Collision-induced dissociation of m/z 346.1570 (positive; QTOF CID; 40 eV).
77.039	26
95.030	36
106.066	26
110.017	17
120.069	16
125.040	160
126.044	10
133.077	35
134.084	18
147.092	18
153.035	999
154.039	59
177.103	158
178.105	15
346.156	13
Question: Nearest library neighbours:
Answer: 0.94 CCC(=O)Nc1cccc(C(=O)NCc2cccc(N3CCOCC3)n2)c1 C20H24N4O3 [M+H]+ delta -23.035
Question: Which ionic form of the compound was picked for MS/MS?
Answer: [M+H]+
Question: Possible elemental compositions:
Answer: C20H24ClNO2 (+0.5 ppm), C15H27ClF3NS (-2.2 ppm), C12H28ClN3O4S (+2.4 ppm), C18H20FN3O3 (+2.5 ppm), C11H23N9S2 (-6.0 ppm); 58 CHNOPSFCl formulas within 10 ppm
Question: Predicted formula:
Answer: C18H20FN3O3
Question: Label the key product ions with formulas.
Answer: 153.035 C8H6FO2+, 133.077 C8H9N2+, 125.040 C7H6FO+, 95.030 C6H4F+
Question: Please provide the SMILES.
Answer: COc1cc(C(=O)NCc2cccc(N3CCOCC3)n2)ccc1F
